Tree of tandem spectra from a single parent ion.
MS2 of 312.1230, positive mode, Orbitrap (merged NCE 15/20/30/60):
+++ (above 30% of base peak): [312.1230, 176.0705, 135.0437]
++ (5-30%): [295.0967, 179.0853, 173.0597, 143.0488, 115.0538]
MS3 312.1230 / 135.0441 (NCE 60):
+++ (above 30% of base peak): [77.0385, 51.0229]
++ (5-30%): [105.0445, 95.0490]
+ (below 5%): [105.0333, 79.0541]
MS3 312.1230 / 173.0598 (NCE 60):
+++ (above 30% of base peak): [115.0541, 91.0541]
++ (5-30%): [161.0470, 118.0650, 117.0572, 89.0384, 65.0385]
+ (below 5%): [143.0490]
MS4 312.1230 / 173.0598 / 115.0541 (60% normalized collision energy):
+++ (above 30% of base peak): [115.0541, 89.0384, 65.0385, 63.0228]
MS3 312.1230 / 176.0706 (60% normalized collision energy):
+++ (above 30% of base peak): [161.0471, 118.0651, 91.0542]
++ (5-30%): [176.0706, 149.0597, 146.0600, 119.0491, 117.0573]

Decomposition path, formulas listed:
C18H18NO4+, minus C10H11NO2 gives C8H7O2+
C18H18NO4+, minus C7H9NO2 gives C11H9O2+, minus C2H2O2 gives C9H7+
C18H18NO4+, minus C8H8O2 gives C10H10NO2+
- What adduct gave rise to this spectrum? [M+H]+
- Which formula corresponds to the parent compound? C18H17NO4
- Structure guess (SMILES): c1cc2c(cc1CC1NCCc3cc4c(cc31)OCO4)OCO2
